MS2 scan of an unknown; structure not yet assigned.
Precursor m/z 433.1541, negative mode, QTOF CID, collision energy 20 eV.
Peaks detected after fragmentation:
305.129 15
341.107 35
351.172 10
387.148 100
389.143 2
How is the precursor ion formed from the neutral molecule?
[M+HCOO]-
Exact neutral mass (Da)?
388.1554
Parent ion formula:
C22H26ClN2O5-
Major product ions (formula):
387.148 C21H24ClN2O3-, 351.172 C21H23N2O3-, 341.107 C19H18ClN2O2-, 305.129 C19H17N2O2-
How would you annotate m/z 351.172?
C21H23N2O3-
Observed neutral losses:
CH2O2 (formic acid from the adduct) to 387.148
Formula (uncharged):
C21H25ClN2O3
Index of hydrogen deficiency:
10
Annotated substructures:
amide; alcohol; benzene ring; pyridine; aryl chloride
Which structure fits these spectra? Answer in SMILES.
CCOC1CC(O)(CNC(=O)c2cc(-c3ccccn3)ccc2Cl)C1(C)C
